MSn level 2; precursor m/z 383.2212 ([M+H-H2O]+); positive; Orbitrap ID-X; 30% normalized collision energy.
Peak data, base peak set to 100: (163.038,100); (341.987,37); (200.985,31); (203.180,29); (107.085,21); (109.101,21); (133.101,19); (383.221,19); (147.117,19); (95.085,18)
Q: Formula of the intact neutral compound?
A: C24H32O5
Q: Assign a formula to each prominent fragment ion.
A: 203.180 C15H23+; 163.038 C9H7O3+; 133.101 C10H13+; 109.101 C8H13+; 107.085 C8H11+
Q: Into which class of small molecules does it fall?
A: Phenylpropanoids and polyketides > Coumarins and derivatives
Q: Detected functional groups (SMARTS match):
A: alcohol, benzene ring
Q: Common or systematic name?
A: 7-[(2,6-dihydroxy-2,5,5,8a-tetramethyl-3,4,4a,6,7,8-hexahydro-1H-naphthalen-1-yl)methoxy]chromen-2-one
Q: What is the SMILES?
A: CC1(O)CCC2C(C)(C)C(O)CCC2(C)C1COc1ccc2ccc(=O)oc2c1
